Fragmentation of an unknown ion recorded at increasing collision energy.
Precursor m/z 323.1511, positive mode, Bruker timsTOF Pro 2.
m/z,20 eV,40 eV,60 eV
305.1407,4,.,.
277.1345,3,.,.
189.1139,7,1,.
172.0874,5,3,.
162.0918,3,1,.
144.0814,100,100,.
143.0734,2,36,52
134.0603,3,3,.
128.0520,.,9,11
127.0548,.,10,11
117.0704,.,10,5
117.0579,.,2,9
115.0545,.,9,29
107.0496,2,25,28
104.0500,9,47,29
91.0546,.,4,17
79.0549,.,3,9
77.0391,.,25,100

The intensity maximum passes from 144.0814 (C10H10N+) at low energy to 77.0391 (C6H5+) at high energy.
Name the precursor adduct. [M+H]+
Give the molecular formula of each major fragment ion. 144.0814 C10H10N+; 143.0734 C10H9N+; 107.0496 C7H7O+; 104.0500 C7H6N+; 91.0546 C7H7+; 77.0391 C6H5+
Which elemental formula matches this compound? C18H18N4O2
Compound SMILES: CC(NC(=O)Cc1ccccc1O)c1cn(-c2ccccc2)nn1
Compound: 2-(2-hydroxyphenyl)-N-[1-(1-phenyl-1H-1,2,3-triazol-4-yl)ethyl]acetamide
